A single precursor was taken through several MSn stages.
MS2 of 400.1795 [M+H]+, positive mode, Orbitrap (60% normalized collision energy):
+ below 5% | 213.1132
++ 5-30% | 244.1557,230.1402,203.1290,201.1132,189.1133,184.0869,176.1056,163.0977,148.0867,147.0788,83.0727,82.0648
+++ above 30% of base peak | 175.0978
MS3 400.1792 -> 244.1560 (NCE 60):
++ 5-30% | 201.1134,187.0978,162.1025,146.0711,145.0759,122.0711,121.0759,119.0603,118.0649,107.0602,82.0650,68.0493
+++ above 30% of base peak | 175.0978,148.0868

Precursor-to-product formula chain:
C20H26N5O2S+ -(C7H8O2S)-> C13H18N5+
formula: C20H25N5O2S
smiles: Cc1cc(N2CCC(N(C)S(=O)(=O)Cc3ccccc3)C2)n2nc(C)cc2n1
